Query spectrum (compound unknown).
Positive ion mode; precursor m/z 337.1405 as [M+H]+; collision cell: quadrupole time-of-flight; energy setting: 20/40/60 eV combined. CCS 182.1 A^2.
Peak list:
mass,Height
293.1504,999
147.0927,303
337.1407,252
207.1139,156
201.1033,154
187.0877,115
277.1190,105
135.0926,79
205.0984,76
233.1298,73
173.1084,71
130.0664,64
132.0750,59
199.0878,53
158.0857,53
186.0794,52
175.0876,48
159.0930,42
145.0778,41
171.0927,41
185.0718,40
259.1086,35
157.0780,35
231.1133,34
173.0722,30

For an [M+H]+ ion, the uncharged species has mass 337.1405 - 1.0073 = 336.1332 Da.
Against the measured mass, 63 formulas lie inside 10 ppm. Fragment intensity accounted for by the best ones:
C9H17F5N6O2 -0.3 ppm, 72%
C16H20N2O6 +3.2 ppm, 98%
C14H22F2N2O3S +3.9 ppm, 68%
C12H24F3O5P +5.6 ppm, 77%
Assigning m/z 130.0664 as C9H8N+ works for C16H20N2O6; the same peak has no subformula in C12H24F3O5P.
C16H20N2O6 was retained as the molecular formula: +3.2 ppm, RDBE 8, best fragment agreement.
MS2 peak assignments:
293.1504 C15H21N2O4+, loss of carbon dioxide (CO2)
207.1139 C11H15N2O2+, loss of C5H6O4
201.1033 C12H13N2O+, loss of C4H8O5
187.0877 C11H11N2O+, loss of C5H10O5
147.0927 C9H11N2+, loss of C7H10O6
Cleaved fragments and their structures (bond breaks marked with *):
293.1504 *C(C)(OC)C(=O)Nc1cccc2c1CCN2C(=O)COC
207.1139 *Nc1cccc2c1CCN2C(=O)COC
The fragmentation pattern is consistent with CC(OC)(C(=O)O)C(=O)Nc1cccc2c1CCN2C(=O)COC, formula C16H20N2O6.
